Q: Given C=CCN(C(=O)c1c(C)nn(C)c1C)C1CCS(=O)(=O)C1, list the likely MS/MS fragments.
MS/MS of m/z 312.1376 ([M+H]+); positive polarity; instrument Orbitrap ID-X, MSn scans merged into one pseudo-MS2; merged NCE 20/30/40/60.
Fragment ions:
strong (>30%): 137.071 [C7H9N2O+]
medium (5-30%): 56.049 [C3H6N+] 65.038 [C5H5+] 66.046 [C5H6+] 79.054 [C6H7+] 174.058 [C7H12NO2S+] 202.053 [C8H12NO3S+] 312.138 [C14H22N3O3S+]
weak (<5%): 41.038 [C3H5+] 42.034 53.039 [C4H5+] 55.054 [C4H7+] 67.018 [C4H3O+] 68.049 [C4H6N+] 81.070 [C6H9+] 151.123
